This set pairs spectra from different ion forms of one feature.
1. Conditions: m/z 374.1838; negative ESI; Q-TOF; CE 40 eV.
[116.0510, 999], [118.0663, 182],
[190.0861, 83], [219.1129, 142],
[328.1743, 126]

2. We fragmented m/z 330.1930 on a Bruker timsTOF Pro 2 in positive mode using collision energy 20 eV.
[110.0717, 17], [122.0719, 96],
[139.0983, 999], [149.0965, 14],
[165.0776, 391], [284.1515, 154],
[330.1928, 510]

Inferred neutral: 329.1856 from 374.1838 as [M+HCOO]-, 329.1857 from 330.1930 as [M+H]+
Question: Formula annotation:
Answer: C17H23N5O2
Question: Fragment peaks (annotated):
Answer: from the [M+H]+ precursor, 284.1515 C15H18N5O+, 165.0776 C7H9N4O+, 139.0983 C6H11N4+, 122.0719 C6H8N3+
Question: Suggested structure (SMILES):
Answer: CCOCc1ccc(CNC(=O)NCc2nnc3n2CCC3)cc1
